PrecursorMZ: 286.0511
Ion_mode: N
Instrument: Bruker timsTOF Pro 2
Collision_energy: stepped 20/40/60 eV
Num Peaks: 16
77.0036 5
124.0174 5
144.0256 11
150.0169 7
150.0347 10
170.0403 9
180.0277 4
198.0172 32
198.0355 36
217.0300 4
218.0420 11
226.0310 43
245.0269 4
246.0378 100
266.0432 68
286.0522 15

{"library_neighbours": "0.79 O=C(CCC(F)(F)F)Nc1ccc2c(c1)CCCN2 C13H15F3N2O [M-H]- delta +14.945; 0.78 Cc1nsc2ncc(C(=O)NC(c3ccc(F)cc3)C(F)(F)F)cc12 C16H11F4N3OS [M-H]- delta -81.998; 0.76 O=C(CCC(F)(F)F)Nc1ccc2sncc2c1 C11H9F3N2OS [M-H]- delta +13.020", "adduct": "[M-H]-", "candidate_formulas": "C18H9NO3 (+0.5 ppm), C8H7F2N7O3 (+1.9 ppm), C13H9F4NO2 (+5.0 ppm), C12H11F2NO5 (-7.5 ppm), C14H5N7O (+9.8 ppm); 46 CHNOPSFCl formulas within 10 ppm", "formula": "C13H9F4NO2", "fragments": "266.0432 C13H7F3NO2-, 246.0378 C13H6F2NO2-, 226.0310 C13H5FNO2-, 198.0355 C12H5FNO-, 198.0172 C9H3F3NO-", "smiles": "O=C(NC(c1ccc(F)cc1)C(F)(F)F)c1ccco1"}
